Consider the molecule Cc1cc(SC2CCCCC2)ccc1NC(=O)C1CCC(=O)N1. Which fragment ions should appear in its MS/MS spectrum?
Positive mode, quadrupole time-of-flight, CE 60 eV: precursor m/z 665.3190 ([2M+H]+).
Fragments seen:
233.0751 | 0.02 <C12H13N2OS+>; 222.1323 | 0.34 <C13H20NS+>; 140.0536 | 0.94 <C7H10NS+>; 107.0730 | 0.04 <C7H9N+>; 84.0450 | 1.00 <C4H6NO+>; 83.0858 | 0.11 <C6H11+>
